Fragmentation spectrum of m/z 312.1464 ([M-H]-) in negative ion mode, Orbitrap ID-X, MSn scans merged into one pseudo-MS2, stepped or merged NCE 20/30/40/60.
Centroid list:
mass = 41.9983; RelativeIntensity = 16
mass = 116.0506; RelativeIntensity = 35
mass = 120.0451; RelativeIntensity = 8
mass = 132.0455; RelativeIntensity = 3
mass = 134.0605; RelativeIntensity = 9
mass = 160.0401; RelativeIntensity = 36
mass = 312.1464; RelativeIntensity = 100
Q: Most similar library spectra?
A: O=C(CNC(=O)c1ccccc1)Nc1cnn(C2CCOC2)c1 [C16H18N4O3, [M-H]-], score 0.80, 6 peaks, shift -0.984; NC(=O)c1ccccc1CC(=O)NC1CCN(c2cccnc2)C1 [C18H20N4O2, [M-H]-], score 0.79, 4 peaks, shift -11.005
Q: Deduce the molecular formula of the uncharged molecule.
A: C16H19N5O2
Q: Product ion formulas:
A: 160.0401 C9H6NO2-, 116.0506 C8H6N-, 41.9983 CNO-
Q: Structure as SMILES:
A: CN(C)c1ccnc(CNC(=O)CNC(=O)c2ccccc2)n1
